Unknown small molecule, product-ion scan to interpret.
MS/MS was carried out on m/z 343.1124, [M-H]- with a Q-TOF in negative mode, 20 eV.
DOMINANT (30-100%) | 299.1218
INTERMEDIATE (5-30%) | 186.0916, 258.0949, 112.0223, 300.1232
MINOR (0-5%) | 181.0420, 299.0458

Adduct [M-H]- -> M = 343.1124 + 1.0073 = 344.1197 Da
Entry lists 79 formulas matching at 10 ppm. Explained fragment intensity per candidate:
C18H20N2O3S +0.6 ppm, 95%
C10H24N4O5S2 +2.5 ppm, 95%
C15H21FN2O4S -2.7 ppm, 95%
C13H15F3N6O2 -3.4 ppm, 95%
C15H18F2N2O5 +3.8 ppm, 95%
No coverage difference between C18H20N2O3S and C10H24N4O5S2 was observed; formula = C18H20N2O3S (+0.6 ppm, RDBE 10).
Fragments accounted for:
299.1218 C17H19N2OS-, loss of carbon dioxide (CO2)
186.0916 C12H12NO-, loss of C6H7NO2S
112.0223 C5H6NS-, loss of C13H13NO3
The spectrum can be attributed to 1-(2,4-dimethyl-1,3-thiazole-5-carbonyl)-4-phenylpiperidine-4-carboxylic acid, C18H20N2O3S, Cc1nc(C)c(C(=O)N2CCC(C(=O)O)(c3ccccc3)CC2)s1.
